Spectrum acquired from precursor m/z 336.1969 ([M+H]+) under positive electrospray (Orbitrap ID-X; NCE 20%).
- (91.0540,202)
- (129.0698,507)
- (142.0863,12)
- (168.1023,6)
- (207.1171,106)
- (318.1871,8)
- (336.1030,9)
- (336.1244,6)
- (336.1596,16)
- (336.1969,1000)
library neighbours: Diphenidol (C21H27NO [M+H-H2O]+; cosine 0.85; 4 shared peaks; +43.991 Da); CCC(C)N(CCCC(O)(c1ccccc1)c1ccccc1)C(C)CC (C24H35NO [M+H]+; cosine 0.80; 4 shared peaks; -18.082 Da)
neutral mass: 335.1885
formula: C22H25NO2
class: Benzene and substituted derivatives / Diphenylmethanes
smiles: O=C(O)C1CCCN(CCC=C(c2ccccc2)c2ccccc2)C1
